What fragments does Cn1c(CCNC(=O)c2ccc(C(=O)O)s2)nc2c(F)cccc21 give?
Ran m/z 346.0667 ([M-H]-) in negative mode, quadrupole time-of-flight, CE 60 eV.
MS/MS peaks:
strong (>30%): 126.002 [C5H4NOS-] 148.044
medium (5-30%): 82.996 [C4H3S-] 92.014 163.069 [C9H8FN2-]
weak (<5%): 95.032 98.006 [C4H4NS-] 135.033 161.053 [C9H6FN2-] 173.041
